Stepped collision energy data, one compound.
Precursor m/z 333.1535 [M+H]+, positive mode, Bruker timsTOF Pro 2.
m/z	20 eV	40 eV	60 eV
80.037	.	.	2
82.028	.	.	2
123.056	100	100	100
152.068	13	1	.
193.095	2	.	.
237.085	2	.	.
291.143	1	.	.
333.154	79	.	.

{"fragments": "152.068 C6H9F3N+, 123.056 C6H7N2O+", "formula": "C14H19F3N4O2", "smiles": "CC(=O)NC1CCC(C(F)(F)F)N(C(=O)c2cc(C)nn2C)C1"}
